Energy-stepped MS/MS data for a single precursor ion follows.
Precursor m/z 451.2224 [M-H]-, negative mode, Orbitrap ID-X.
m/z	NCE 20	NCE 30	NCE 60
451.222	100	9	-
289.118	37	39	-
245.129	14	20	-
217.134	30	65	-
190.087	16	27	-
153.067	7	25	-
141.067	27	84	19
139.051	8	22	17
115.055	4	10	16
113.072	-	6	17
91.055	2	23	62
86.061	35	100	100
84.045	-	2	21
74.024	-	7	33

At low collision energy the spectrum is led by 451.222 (C26H31N2O5-); at high energy, 86.061 (C4H8NO-) takes over.
Q: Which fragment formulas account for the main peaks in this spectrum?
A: 289.118 C15H17N2O4-; 245.129 C14H17N2O2-; 217.134 C13H17N2O-; 190.087 C11H12NO2-; 153.067 C7H9N2O2-; 141.067 C6H9N2O2-; 139.051 C6H7N2O2-; 115.055 C9H7-
Q: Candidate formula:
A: C26H32N2O5
Q: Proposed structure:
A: CCOC(=O)C(CCc1ccccc1)NC(C)C(=O)N(CC(=O)O)C1Cc2ccccc2C1
Q: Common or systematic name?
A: Delapril
